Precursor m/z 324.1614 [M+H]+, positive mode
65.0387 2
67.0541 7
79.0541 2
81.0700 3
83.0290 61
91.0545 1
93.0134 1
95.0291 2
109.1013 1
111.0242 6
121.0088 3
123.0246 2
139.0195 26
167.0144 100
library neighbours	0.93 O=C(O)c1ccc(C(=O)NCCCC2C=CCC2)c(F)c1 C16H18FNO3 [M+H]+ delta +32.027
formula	C17H22FNO4
fragments	167.0144 C8H4FO3+; 139.0195 C7H4FO2+; 67.0541 C5H7+
smiles	Fc1cc(C(=O)O)ccc1C(=O)N1CCCC1(CCC)COC
name	3-fluoro-4-[2-(methoxymethyl)-2-propylpyrrolidine-1-carbonyl]benzoic acid
instrument	Bruker timsTOF Pro 2
collision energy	60 eV
ccs	174.3
